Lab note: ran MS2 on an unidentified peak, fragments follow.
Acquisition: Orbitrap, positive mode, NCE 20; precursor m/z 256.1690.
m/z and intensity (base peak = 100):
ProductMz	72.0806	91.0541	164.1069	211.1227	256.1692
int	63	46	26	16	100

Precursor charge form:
[M]+
Annotate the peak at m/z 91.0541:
C7H7+
Name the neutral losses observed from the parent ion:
C7H8 (toluene) to 164.1069
What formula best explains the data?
C17H22NO+
What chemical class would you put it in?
Benzenoids > Benzene and substituted derivatives > Phenylmethylamines
Substructure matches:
quaternary ammonium; benzene ring
Predicted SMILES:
C[N+](C)(CCOc1ccccc1)Cc1ccccc1
Exam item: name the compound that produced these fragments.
Bephenium
